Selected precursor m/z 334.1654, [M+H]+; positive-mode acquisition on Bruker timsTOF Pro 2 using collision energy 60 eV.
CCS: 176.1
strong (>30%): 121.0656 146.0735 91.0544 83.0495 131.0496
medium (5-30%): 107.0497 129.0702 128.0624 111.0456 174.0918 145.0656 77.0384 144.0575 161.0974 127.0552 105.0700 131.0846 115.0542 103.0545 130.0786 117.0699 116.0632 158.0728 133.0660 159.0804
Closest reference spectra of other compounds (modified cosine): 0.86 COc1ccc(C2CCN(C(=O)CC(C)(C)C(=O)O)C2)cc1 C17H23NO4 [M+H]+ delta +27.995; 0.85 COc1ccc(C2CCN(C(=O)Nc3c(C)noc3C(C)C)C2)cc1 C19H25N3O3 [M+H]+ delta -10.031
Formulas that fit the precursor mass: C18H23NO5 (+1.5 ppm), C15H24FNO6 (-1.9 ppm), C13H23F4NO4 (+5.4 ppm), C9H22F3N7OS (+6.8 ppm); 37 CHNOPSFCl formulas within 10 ppm
State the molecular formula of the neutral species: C18H23NO5
Assign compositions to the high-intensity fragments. 146.0735 C10H10O+; 131.0496 C9H7O+; 129.0702 C10H9+; 128.0624 C10H8+; 121.0656 C8H9O+; 107.0497 C7H7O+; 91.0544 C7H7+; 83.0495 C5H7O+
Any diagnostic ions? 91.0544 = benzyl/tropylium, 77.0384 = phenyl
Connectivity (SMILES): OC1C(O)C=C(C(=O)N2CCCC2c2ccc(OC)cc2)CC1O
